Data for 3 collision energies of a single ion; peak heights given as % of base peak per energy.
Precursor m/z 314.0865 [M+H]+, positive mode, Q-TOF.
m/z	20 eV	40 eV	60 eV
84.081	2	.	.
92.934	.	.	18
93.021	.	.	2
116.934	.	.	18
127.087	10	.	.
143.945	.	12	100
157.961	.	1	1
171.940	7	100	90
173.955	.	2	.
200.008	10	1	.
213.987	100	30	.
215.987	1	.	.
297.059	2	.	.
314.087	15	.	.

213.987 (C8H9BrNO+) is most intense at low collision energy but is overtaken by 143.945 (C4H3BrN+) at high collision energy.
Determine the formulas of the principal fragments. 213.987 C8H9BrNO+, 171.940 C5H3BrNO+, 143.945 C4H3BrN+, 127.087 C6H11N2O+. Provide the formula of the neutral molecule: C13H20BrN3O. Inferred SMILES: C(C)(C)n1cc(Br)cc1C(=O)N1CCC(N)CC1.
